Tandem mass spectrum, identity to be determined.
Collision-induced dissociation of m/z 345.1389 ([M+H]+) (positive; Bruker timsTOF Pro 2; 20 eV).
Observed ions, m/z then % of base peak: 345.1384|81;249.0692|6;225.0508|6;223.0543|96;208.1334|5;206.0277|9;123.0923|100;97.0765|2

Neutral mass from [M+H]+: 345.1389 - 1.0073 = 344.1316 Da.
Taking C17H20N4O2S from the 73 candidates at 10 ppm (+2.7 ppm error, RDBE 10).
Explaining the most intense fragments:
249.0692 C12H13N2O2S+, loss of C5H8N2
223.0543 C10H11N2O2S+, loss of C7H10N2
206.0277 C10H8NO2S+, loss of C7H13N3
123.0923 C7H11N2+, loss of C10H10N2O2S
Cleaved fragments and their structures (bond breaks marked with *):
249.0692 *C(C)NC(=O)c1sc(-c2ccc(C)o2)nc1C
223.0543 *NC(=O)c1sc(-c2ccc(C)o2)nc1C
206.0277 *C(=O)c1sc(-c2ccc(C)o2)nc1C
123.0923 *C(C)c1cnn(C)c1C
Solution: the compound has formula C17H20N4O2S and SMILES Cc1ccc(-c2nc(C)c(C(=O)NC(C)c3cnn(C)c3C)s2)o1.
